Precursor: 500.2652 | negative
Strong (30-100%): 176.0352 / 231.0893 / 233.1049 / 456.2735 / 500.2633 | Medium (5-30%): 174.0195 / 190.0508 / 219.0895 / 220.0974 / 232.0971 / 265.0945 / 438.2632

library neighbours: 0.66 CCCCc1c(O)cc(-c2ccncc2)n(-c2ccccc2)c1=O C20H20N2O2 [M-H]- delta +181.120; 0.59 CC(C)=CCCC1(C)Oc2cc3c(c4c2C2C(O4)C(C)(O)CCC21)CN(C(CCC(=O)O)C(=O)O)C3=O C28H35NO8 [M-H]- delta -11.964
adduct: [M-H]-
neutral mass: 501.2727
candidate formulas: C28H39NO7 (-0.4 ppm), C23H36N9O2P (-1.0 ppm), C17H41ClN9O4P (+3.4 ppm), C23H40ClF4N3O2 (-4.1 ppm), C18H37F6N5O4 (-5.0 ppm); 72 CHNOPSFCl formulas within 5 ppm
formula: C28H39NO7
fragments: 456.2735 C27H38NO5-; 438.2632 C27H36NO4-; 219.0895 C12H13NO3-; 190.0508 C10H8NO3-; 176.0352 C9H6NO3-
neutral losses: CO2 (carbon dioxide) to 456.2735
np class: Terpenoids / Pseudoalkaloids / Isoindole alkaloids
smiles: CC(C)C(C(=O)O)N1Cc2c(cc(O)c3c2OC2(C3)C(C)CCC3C(C)(C)C(O)C(O)CC32C)C1=O
reported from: Stachybotrys chartarum
instrument: Orbitrap ID-X
collision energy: merged NCE 20/45/60
